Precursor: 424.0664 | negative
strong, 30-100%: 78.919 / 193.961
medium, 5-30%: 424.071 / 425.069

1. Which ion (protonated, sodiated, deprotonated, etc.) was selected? [M-H]-
2. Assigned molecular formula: C21H20BrN3O2
3. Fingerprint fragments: 78.919 = bromide
4. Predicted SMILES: O=C(NCc1cccc(CN2CCCC2=O)c1)c1cc2cc(Br)ccc2[nH]1
5. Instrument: Bruker timsTOF Pro 2
6. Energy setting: 40 eV
7. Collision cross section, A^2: 204.4
